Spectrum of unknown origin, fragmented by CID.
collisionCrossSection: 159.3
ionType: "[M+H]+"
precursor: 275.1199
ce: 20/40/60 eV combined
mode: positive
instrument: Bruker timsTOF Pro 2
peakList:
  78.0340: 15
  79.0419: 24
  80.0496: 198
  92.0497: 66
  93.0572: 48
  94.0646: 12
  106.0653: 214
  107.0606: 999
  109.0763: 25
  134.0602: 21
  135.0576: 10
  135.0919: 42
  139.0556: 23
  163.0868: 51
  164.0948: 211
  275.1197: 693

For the [M+H]+ case the neutral comes to 275.1199 - 1.0073 = 274.1126 Da.
Mass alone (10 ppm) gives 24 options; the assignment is C15H15FN2O2, error +3.2 ppm, RDBE 9.
Sub-formulas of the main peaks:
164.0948 C9H12N2O+, loss of C6H4FO
163.0868 C9H11N2O+, loss of C6H5FO
135.0919 C8H11N2+, loss of C7H5FO2
107.0606 C6H7N2+, loss of C9H9FO2
93.0572 C6H7N+, loss of C9H9FNO2
92.0497 C6H6N+, loss of C9H10FNO2
80.0496 C5H6N+, loss of C10H10FNO2
Interpreted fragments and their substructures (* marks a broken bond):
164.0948 *C(C)C(=O)NCc1cccnc1
163.0868 *C(C)C(=O)NCc1cccnc1
107.0606 *NCc1cccnc1
93.0572 *Cc1cccnc1
The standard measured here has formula C15H15FN2O2 and structure CC(Oc1cccc(F)c1)C(=O)NCc1cccnc1.
